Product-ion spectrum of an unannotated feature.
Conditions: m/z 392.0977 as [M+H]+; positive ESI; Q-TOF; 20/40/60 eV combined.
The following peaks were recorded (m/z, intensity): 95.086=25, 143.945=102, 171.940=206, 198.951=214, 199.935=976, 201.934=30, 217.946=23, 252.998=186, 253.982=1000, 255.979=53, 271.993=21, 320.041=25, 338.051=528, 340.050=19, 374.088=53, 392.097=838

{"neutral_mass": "391.0895", "formula": "C18H22BrN3O2", "smiles": "N#CC1CCC(CNC(=O)c2cc(Br)cnc2OCC2CC2)CC1"}
